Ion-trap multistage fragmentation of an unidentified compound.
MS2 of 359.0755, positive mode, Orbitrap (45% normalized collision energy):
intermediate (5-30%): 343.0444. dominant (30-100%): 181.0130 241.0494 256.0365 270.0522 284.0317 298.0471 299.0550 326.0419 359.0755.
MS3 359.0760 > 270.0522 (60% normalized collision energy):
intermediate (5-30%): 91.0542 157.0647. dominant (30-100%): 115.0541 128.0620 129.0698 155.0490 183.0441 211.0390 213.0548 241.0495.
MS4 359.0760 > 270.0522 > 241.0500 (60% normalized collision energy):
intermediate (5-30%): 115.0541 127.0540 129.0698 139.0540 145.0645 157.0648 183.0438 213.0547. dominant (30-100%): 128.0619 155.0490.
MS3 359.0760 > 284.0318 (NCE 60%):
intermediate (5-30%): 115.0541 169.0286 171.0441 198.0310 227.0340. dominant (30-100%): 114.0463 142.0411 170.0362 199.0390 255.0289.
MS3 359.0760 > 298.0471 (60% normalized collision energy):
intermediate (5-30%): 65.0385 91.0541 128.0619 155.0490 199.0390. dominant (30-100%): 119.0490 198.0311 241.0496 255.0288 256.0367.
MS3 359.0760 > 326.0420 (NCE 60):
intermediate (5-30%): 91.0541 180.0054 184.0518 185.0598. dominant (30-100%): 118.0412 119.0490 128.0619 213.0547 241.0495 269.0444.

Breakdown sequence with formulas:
C18H15O8+ -(C3H5O3)-> C15H10O5+ -(CHO)-> C14H9O4+
C18H15O8+ -(C3H7O2)-> C15H8O6+
C18H15O8+ -(C2H5O2)-> C16H10O6+
C18H15O8+ -(CH5O)-> C17H10O7+
{"adduct": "[M+H]+", "formula": "C18H14O8", "class": "Isoflavonoids", "np_class": "Shikimates and Phenylpropanoids > Isoflavonoids", "name": "Dichotomitin", "smiles": "COc1cc(-c2coc3cc4c(c(O)c3c2=O)OCO4)cc(O)c1OC"}
